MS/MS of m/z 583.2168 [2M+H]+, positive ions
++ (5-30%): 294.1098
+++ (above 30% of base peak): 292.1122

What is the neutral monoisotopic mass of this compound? 291.1041
Identify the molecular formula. C14H17N3O2S
Rings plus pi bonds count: 8
Instrument: Bruker timsTOF Pro 2
Collision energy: 20 eV
Collision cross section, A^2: 223.4
